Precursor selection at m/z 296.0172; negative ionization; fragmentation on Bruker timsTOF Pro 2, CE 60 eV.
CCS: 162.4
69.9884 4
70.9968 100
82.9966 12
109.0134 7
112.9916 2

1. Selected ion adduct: [M-H]-
2. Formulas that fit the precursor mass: C11H11N3O3S2 (+1.0 ppm), C13H12ClNO3S (+6.2 ppm), C5H11ClF3N5O2S (-9.9 ppm); 62 CHNOPSFCl formulas within 10 ppm
3. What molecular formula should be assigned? C11H11N3O3S2
4. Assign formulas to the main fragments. 82.9966 C4H3S-
5. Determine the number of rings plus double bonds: 8
6. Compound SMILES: O=C(O)CC(NC(=O)c1snnc1C)c1cccs1
